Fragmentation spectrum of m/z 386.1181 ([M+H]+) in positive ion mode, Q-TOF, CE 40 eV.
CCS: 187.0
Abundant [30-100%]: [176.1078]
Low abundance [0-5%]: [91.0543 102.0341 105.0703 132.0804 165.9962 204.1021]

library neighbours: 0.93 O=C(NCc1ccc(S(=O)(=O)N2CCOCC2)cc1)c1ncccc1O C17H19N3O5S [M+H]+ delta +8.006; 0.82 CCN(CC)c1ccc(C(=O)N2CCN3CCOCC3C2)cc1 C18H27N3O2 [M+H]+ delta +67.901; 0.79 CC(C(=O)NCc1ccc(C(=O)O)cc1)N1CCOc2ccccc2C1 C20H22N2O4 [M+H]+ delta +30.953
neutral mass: 385.1096
candidate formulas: C24H16FNO3 (-1.6 ppm), C13H24ClF4NO3S (+1.7 ppm), C19H19N3O4S (+3.1 ppm), C14H20ClN7O2S (+5.3 ppm), C19H16FN3O5 (+8.9 ppm); 136 CHNOPSFCl formulas within 10 ppm
formula: C19H19N3O4S
fragments: 176.1078 C11H14NO+
diagnostic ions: 91.0543 = benzyl/tropylium
groups: amide; nitrile; sulfonamide; benzene ring; morpholine
smiles: c1ccc(C(NS(=O)(=O)c2cccc(C#N)c2)C(=O)N2CCOCC2)cc1
